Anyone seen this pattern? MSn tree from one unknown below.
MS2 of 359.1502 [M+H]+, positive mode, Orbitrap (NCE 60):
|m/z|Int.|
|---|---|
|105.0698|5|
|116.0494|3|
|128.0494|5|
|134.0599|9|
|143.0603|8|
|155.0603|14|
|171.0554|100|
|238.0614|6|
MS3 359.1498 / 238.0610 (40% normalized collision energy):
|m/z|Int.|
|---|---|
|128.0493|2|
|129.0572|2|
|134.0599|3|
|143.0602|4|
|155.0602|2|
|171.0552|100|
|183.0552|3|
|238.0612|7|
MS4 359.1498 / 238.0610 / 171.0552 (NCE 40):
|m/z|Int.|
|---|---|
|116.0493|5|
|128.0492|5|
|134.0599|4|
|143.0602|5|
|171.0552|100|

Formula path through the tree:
C21H19N4O2+, minus C8H11N gives C13H8N3O2+
- Elemental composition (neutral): C21H18N4O2
- SMILES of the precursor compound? O=C(Cc1nnc(-c2ccc3ncccc3c2)o1)NCCc1ccccc1
